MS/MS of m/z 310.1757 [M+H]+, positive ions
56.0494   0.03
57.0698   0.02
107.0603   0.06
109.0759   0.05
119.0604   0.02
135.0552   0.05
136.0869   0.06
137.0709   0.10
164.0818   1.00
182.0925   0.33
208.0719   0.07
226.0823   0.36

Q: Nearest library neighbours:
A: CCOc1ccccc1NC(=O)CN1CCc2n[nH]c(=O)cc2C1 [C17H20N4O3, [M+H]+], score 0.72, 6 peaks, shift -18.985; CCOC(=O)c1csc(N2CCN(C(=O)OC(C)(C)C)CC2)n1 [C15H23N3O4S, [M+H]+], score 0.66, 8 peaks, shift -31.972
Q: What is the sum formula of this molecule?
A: C15H23N3O4
Q: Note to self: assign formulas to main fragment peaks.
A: 226.0823 C9H12N3O4+; 182.0925 C8H12N3O2+; 164.0818 C8H10N3O+
Q: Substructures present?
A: ester, carbamate, pyrazole
Q: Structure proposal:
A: CCOC(=O)c1nn(C)c2c1CN(C(=O)OC(C)(C)C)CC2
Q: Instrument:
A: Orbitrap ID-X
Q: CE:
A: NCE 60%
